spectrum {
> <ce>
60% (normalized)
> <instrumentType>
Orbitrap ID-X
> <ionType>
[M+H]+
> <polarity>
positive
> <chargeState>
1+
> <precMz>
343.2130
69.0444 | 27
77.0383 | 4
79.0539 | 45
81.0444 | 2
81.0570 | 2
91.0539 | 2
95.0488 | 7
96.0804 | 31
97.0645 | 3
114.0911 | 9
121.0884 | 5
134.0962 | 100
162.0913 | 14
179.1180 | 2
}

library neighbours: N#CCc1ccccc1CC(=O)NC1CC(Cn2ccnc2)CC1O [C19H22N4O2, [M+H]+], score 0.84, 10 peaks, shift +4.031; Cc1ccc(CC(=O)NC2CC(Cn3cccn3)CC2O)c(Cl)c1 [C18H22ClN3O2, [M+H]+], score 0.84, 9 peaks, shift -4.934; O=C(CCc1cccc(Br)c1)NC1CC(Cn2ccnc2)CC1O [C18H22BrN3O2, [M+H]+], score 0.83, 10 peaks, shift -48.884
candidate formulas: C11H28ClFN8O (-0.4 ppm), C19H26N4O2 (+0.4 ppm), C12H26N10S (-1.6 ppm), C16H30ClF3N2 (+2.2 ppm); 20 CHNOPSFCl formulas within 5 ppm
formula: C19H26N4O2
smiles: Cc1cc(CCC(=O)NC2CC(Cn3cccn3)CC2O)cc(C)n1
